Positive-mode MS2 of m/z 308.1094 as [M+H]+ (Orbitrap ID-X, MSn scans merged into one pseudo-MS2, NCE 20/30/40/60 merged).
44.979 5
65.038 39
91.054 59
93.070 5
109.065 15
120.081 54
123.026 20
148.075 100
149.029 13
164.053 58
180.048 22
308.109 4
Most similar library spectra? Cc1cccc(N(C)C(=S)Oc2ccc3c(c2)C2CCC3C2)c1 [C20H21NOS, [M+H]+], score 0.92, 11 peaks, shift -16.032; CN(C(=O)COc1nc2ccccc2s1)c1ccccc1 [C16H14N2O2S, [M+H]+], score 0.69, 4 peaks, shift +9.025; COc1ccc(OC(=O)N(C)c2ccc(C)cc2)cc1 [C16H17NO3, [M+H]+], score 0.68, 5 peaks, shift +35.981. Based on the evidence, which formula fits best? C19H17NOS. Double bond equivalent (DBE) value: 12. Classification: Benzenoids / Naphthalenes. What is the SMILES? Cc1cccc(N(C)C(=S)Oc2ccc3ccccc3c2)c1. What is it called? tolnaftate.
